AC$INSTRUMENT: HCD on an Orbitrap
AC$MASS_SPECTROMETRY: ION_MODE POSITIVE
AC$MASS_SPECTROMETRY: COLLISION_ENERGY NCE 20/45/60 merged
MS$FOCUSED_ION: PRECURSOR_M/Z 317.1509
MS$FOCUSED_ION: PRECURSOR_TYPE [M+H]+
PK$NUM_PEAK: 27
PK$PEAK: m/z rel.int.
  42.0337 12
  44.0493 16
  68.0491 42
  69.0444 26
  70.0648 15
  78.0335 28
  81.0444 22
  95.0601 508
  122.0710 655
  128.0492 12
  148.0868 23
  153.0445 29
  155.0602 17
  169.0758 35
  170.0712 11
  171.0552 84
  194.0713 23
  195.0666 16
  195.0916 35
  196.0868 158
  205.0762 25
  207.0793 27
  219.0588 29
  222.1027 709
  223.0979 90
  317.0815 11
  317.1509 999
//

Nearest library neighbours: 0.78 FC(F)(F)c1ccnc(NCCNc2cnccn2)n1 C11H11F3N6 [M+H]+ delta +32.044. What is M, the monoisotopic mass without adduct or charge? 316.1436. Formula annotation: C18H16N6. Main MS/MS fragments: 223.0979 C13H11N4+; 222.1027 C14H12N3+; 196.0868 C12H10N3+; 195.0916 C13H11N2+; 169.0758 C11H9N2+; 122.0710 C6H8N3+; 68.0491 C4H6N+. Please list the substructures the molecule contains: nitrile; benzene ring; pyridine; piperazine; pyrimidine. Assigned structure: N#Cc1cc2ccccc2nc1N1CCN(c2ccncn2)CC1.
